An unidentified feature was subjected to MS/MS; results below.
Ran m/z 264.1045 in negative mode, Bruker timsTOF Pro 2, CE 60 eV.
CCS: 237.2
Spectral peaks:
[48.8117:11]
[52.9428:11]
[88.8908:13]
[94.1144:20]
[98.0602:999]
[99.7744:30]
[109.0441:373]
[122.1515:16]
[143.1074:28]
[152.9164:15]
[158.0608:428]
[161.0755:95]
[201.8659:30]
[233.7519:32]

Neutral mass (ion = [M-H]-): 264.1045 + 1.0073 = 265.1118 Da.
formula_candidates=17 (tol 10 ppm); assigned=C14H16FNO3; error=+1.3 ppm; rdbe=7
Top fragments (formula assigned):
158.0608 C10H8NO-, loss of C4H7FO2
109.0441 C7H6F-, loss of C7H9NO3
98.0602 C5H8NO-, loss of C9H7FO2
Assign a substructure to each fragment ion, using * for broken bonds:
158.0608 *C(=O)N(C)CCc1ccc(*)cc1
109.0441 *Cc1ccc(F)cc1
98.0602 *C1CC1C(=O)N(*)C
Identification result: 2-{[2-(4-fluorophenyl)ethyl](methyl)carbamoyl}cyclopropane-1-carboxylic acid (C14H16FNO3) with SMILES CN(CCc1ccc(F)cc1)C(=O)C1CC1C(=O)O.
